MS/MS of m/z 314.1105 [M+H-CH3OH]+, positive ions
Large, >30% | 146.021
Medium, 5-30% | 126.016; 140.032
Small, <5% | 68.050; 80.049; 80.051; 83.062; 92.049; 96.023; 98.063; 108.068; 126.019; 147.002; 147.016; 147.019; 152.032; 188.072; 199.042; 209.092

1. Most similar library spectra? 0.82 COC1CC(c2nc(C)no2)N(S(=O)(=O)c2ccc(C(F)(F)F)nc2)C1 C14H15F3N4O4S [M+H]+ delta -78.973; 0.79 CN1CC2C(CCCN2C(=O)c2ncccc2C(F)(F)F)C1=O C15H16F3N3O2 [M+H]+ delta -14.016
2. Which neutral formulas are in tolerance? C20H21ClFNO (-0.4 ppm), C15H18F3N3O3 (-1.7 ppm), C17H22ClF2NO2 (-3.7 ppm), C24H15N3 (+8.2 ppm); 66 CHNOPSFCl formulas within 10 ppm
3. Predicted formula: C15H18F3N3O3
4. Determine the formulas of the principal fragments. 146.021 C6H3F3N+; 83.062 C4H7N2+
5. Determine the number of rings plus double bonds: 7
6. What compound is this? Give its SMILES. CNC(=O)C1(COC)CCCN1C(=O)c1ncccc1C(F)(F)F
7. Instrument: Bruker timsTOF Pro 2
8. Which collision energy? 60 eV
9. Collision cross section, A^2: 160.7
